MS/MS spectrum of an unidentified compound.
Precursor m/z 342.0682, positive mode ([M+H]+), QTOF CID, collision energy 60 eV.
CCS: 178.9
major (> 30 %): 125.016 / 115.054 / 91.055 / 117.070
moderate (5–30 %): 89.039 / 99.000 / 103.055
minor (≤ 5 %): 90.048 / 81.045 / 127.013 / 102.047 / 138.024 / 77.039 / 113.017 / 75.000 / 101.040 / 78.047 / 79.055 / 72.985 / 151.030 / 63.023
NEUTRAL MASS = 341.0601
PRECURSOR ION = C14H17ClN3O3S+
FRAGMENTS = 125.016 C7H6Cl+; 115.054 C9H7+; 91.055 C7H7+
DIAGNOSTIC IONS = 125.016 = chlorobenzyl; 91.055 = benzyl/tropylium; 77.039 = phenyl
FORMULA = C14H16ClN3O3S
RDBE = 8
GROUPS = aniline nitrogen, sulfonamide, benzene ring, aryl chloride
SMILES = n1nc(C2CC2)oc1NS(=O)(=O)c1cc(CCC)ccc1Cl
NAME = 2-chloro-N-(5-cyclopropyl-1,3,4-oxadiazol-2-yl)-5-propylbenzene-1-sulfonamide
